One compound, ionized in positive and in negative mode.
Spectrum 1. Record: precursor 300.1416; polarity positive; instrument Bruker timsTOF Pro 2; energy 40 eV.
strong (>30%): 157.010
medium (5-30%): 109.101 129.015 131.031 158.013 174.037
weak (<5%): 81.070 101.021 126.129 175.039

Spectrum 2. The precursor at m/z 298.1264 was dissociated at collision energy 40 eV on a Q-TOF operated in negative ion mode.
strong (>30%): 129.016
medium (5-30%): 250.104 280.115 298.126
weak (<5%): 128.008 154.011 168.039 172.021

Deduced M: 299.1343 from 300.1416 as [M+H]+, 299.1337 from 298.1264 as [M-H]-.
FORMULA: C15H19F2NO3
FRAGMENTS: from the [M+H]+ precursor, 174.037 C7H6F2NO2+, 157.010 C7H3F2O2+, 131.031 C6H5F2O+, 129.015 C6H3F2O+, 109.101 C8H13+
SMILES: O=C(NC1CCCCCC1CO)c1cc(F)c(O)c(F)c1
